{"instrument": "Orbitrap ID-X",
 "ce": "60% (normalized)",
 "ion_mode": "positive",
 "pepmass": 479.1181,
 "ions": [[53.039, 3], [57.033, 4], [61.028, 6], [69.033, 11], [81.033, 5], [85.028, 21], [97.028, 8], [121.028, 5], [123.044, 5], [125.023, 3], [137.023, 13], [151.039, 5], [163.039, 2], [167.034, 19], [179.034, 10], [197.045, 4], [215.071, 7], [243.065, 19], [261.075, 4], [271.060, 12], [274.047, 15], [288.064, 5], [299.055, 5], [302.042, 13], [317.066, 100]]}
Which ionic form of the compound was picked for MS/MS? [M+H]+
Based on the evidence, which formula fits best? C22H22O12
Can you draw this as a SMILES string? COc1cc(O)c2c(=O)c(OC3OC(CO)C(O)C(O)C3O)c(-c3ccc(O)c(O)c3)oc2c1
Known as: Rhamnetin 3-O-
Reported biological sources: Oxytropis strobilacea, Oxytropis racemosa
